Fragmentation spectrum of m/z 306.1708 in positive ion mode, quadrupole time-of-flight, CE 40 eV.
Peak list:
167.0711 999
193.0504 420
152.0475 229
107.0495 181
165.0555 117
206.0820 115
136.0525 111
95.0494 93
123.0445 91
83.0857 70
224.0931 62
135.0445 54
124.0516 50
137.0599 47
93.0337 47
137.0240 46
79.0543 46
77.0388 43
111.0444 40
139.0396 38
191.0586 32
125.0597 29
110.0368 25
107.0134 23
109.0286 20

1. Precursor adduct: [M+H]+
2. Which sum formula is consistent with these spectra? C17H23NO4
3. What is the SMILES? c12c(OC)cc(C(=O)N(C)C3CCCCC3)cc1OCCO2
